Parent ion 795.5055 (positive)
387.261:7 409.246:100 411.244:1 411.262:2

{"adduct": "[2M+Na]+", "neutral_mass": "386.2569", "formula": "C23H34N2O3", "fragments": "409.246 C23H34N2NaO3+", "instrument": "Bruker timsTOF Pro 2", "collision_energy": "20 eV", "ccs": "279.0"}
